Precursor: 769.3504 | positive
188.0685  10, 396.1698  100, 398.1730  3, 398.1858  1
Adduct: [2M+Na]+
Formula: C20H24FN3O3
Smiles: c1cccc(N2CCN(C(=O)C(C)(O)Cn3ccc(C)cc3=O)CC2)c1F
Instrument: Bruker timsTOF Pro 2
Collision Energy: 40 eV
Ccs: 272.2
